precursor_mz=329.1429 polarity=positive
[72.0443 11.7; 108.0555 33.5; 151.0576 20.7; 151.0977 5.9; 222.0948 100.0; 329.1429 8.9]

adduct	[M+H]+
neutral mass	328.1358
formula	C17H20N4OS
fragments	222.0948 C12H16NOS+; 151.0977 C7H11N4+; 151.0576 C9H11S+; 108.0555 C5H6N3+; 72.0443 C3H6NO+
groups	amide, thiophene, imidazole, pyrazole
smiles	O=C(NCCn1ccn2nccc12)C1(c2cccs2)CCCC1
instrument	Orbitrap ID-X
collision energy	30% (normalized)
